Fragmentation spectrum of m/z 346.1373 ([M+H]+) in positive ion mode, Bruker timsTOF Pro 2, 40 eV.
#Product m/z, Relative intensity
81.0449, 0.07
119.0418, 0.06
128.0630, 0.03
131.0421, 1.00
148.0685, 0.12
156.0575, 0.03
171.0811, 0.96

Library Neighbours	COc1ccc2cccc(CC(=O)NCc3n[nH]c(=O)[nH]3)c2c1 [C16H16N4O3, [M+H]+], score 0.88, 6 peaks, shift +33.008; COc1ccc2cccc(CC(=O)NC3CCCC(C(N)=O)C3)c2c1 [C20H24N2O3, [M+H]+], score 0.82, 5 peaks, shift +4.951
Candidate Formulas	C14H29Cl2NO2S (+1.2 ppm), C18H17F2N3O2 (+3.3 ppm), C10H19N9O3S (-9.1 ppm); 67 CHNOPSFCl formulas within 10 ppm
Formula	C18H17F2N3O2
Smiles	FC(F)n1ccnc1CNC(=O)Cc1cccc2ccc(OC)cc12
